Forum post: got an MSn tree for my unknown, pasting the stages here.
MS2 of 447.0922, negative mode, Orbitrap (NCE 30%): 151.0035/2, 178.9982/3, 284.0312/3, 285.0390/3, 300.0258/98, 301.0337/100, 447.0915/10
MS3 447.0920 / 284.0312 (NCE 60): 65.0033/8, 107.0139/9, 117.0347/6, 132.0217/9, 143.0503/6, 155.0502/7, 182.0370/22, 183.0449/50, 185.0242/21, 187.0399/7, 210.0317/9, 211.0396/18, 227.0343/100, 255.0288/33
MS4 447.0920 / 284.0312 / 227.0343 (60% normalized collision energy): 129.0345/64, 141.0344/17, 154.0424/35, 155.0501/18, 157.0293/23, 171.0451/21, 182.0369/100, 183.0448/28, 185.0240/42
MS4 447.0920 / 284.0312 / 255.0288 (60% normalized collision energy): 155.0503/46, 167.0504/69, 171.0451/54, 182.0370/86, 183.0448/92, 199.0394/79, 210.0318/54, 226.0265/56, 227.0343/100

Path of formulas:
C21H19O11-, minus C6H11O5 gives C15H8O6-, minus CHO gives C14H7O5-
{"adduct": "[M-H]-", "formula": "C21H20O11", "np_class": "Shikimates and Phenylpropanoids; Flavonoids; Flavonols", "smiles": "CC1OC(Oc2c(-c3ccc(O)c(O)c3)oc3cc(O)cc(O)c3c2=O)C(O)C(O)C1O", "name": "quercitrin"}
